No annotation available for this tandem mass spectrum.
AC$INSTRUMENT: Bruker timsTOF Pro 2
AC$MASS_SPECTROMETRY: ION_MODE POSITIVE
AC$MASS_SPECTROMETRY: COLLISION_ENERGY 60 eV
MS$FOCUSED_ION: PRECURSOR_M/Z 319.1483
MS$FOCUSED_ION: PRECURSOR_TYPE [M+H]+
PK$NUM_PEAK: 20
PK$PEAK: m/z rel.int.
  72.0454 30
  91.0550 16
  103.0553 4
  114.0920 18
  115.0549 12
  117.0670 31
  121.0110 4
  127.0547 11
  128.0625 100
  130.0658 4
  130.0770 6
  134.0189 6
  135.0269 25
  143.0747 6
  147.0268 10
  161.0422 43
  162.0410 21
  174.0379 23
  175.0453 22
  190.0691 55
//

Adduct [M+H]+ -> M = 319.1483 - 1.0073 = 318.1410 Da
A 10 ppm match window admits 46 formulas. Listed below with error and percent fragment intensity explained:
C17H22N2O2S +2.6 ppm, 78%
C10H19FN8OS +7.4 ppm, 73%
C12H20F2N6S -8.8 ppm, 67%
Fragments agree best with C17H22N2O2S, which has 8 rings plus double bonds and a +2.6 ppm error.
Annotated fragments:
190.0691 C11H12NS+, loss of C6H11NO2
175.0453 C10H9NS+, loss of C7H14NO2
174.0379 C10H8NS+, loss of C7H15NO2
114.0920 C6H12NO+, loss of C11H11NOS
72.0454 C3H6NO+, loss of C14H17NOS
Fragment-to-structure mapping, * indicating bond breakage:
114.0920 *CCCC(=O)N(C)C
72.0454 *C(=O)N(C)C
Solution: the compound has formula C17H22N2O2S and SMILES C(CCn1c(-c2ccccc2)c(CC)sc1=O)C(=O)N(C)C.
